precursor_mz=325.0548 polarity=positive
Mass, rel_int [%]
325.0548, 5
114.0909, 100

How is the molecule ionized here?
[M+H]+
Identify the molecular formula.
C14H17BrN2O2
Which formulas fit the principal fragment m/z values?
114.0909 C6H12NO+
Does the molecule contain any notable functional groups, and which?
alcohol, tertiary amine, benzene ring, aryl bromide
Annotation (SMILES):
OCCN(CCc1nc2cc(Br)ccc2o1)C1CC1
Which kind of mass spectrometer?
Orbitrap ID-X
CE:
15% (normalized)
